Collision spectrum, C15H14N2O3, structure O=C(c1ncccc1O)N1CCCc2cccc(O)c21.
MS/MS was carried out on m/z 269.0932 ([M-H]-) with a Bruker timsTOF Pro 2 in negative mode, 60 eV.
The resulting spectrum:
strong (>30%): 120.045 [C7H6NO-]
medium (5-30%): 146.062 [C9H8NO-] 148.076 [C9H10NO-]
weak (<5%): 94.029 [C5H4NO-] 118.030 [C7H4NO-] 132.047 [C8H6NO-] 144.045 [C9H6NO-]
Collision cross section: 169.0
